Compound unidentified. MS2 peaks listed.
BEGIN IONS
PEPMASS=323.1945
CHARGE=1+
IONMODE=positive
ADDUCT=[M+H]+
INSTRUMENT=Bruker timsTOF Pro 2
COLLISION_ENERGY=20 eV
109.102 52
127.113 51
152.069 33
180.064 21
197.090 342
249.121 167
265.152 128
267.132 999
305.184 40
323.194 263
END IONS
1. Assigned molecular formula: C15H25F3N2O2
2. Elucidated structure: CC1(C)CC(NC2CCCN(CC(F)(F)F)C2=O)C(C)(C)O1
